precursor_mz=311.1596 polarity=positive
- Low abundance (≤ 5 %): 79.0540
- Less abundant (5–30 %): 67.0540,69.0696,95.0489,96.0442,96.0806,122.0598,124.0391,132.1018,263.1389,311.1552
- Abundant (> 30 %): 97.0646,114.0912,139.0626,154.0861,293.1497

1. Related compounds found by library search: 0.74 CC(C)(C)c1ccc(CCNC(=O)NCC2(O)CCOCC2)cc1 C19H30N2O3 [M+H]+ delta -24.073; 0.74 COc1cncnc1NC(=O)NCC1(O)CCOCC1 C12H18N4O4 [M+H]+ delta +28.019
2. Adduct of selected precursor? [M+H]+
3. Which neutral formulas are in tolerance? C18H27ClS (+0.4 ppm), C15H22N2O5 (-1.8 ppm), C15H28ClFOS (-3.3 ppm); 13 CHNOPSFCl formulas within 5 ppm
4. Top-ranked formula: C15H22N2O5
5. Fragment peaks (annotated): 293.1497 C15H21N2O4+; 154.0861 C8H12NO2+; 139.0626 C7H9NO2+
6. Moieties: alcohol, methoxy, urea, benzene ring
7. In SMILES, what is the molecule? COc1ccc(NC(=O)NCC2(O)CCOCC2)c(OC)c1
8. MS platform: Orbitrap ID-X, MSn scans merged into one pseudo-MS2
9. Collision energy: stepped or merged NCE 15/20/40/60
